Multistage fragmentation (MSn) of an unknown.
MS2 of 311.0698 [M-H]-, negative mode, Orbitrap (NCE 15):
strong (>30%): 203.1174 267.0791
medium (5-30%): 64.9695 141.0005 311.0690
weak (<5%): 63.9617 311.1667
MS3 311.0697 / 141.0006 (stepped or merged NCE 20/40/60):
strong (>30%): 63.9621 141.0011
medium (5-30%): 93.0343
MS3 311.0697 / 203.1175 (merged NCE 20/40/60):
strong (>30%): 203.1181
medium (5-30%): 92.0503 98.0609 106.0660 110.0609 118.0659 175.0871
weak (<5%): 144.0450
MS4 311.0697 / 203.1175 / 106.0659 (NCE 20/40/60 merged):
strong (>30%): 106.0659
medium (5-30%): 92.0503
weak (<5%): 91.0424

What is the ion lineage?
C13H15N2O5S-, minus C7H10N2O3 gives C6H5O2S-
formula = C13H16N2O5S
smiles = CNC(=O)C1CCCN1S(=O)(=O)c1ccccc1C(=O)O
